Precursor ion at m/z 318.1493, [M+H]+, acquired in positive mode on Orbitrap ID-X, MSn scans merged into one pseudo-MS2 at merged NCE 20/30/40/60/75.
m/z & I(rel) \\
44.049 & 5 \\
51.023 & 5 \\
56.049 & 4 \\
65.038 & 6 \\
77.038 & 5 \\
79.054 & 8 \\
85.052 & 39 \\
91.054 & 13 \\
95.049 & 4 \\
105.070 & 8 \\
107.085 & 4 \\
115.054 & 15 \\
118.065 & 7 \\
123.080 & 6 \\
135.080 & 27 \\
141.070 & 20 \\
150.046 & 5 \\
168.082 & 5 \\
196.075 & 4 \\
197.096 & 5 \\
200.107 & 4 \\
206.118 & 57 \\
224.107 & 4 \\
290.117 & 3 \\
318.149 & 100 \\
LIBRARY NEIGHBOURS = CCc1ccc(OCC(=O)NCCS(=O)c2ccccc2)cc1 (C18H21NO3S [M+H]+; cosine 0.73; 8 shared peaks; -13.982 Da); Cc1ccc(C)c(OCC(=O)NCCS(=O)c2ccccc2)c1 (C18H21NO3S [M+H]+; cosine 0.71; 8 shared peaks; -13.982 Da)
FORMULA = C18H20FNO3
DIAGNOSTIC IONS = 77.038 = phenyl
RDBE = 9
SMILES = Cc1cc(C)cc(OCC(=O)NCCOc2ccc(F)cc2)c1
